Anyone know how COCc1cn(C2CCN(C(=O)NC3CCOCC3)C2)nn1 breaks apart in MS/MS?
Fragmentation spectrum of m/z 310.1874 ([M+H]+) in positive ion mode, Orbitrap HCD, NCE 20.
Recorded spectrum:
tall (> 30 %):
181.0971	123.0915	70.0650
medium (5–30 %):
310.1869	282.1815	197.1283	155.1177	113.0708	112.0391	96.0442	94.0650	71.0490
